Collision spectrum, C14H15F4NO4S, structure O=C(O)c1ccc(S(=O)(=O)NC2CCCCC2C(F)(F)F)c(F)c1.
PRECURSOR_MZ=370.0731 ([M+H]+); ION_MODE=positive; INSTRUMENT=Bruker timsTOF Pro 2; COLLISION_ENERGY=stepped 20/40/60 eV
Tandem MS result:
m/z 83.030[20%]; 109.046[3%]; 111.062[9%]; 131.067[9%]; 139.021[30%]; 155.013[3%]; 202.981[74%]; 220.008[100%]
Ion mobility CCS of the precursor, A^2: 172.1
